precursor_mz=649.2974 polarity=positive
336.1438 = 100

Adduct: [2M+Na]+
Formula: C16H19N5O2
Instrument: Bruker timsTOF Pro 2
Collision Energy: 40 eV
Ccs: 260.8
